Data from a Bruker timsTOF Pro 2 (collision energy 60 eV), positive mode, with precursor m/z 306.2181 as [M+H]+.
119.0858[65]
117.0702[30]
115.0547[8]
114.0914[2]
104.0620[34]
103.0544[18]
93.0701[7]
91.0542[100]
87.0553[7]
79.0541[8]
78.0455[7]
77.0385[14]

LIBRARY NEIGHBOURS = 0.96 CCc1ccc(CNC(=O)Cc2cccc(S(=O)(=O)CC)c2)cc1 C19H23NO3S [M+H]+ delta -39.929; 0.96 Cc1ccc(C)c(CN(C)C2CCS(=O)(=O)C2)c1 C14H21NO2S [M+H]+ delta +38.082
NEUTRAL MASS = 305.2103
FORMULA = C17H27N3O2
GROUPS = amide, urea, benzene ring
SMILES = C(CNC(=O)N(C)Cc1ccc(CC)cc1)NC(=O)C(C)C
